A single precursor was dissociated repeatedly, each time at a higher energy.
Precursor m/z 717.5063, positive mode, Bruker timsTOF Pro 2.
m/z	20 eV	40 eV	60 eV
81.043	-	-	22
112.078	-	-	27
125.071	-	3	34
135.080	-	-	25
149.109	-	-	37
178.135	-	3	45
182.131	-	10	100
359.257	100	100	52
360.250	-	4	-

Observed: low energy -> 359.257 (C19H31N6O+) base peak; high energy -> 182.131 (C9H16N3O+) base peak.
1. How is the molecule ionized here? [2M+H]+
2. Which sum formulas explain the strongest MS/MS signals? 359.257 C19H31N6O+; 182.131 C9H16N3O+; 178.135 C10H16N3+; 149.109 C9H13N2+; 125.071 C6H9N2O+; 81.043 C4H5N2+
3. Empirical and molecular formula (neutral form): C19H30N6O
4. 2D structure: CN1CCOC(CNCc2ccnn2C2CCCC2)C1c1cncn1C
